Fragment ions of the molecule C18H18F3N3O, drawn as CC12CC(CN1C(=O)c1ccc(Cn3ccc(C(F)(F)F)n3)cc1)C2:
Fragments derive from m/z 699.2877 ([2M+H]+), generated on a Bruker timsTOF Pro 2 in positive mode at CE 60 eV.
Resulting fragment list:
Product m/z: 81.070 134.060 253.059 270.085 350.147
rel. int.: 14 11 100 4 22
Ion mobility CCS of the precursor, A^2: 245.7
